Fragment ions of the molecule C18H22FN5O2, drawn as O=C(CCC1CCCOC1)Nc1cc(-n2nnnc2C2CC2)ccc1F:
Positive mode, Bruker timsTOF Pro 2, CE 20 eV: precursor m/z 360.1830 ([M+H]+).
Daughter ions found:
intense (above 30% of base peak)	360.1841 [C18H23FN5O2+]; 317.1669; 220.1000 [C10H11FN5+]; 192.0940; 97.0654 [C6H9O+]
moderate (5-30%)	190.0782; 141.0915 [C8H13O2+]; 123.0810
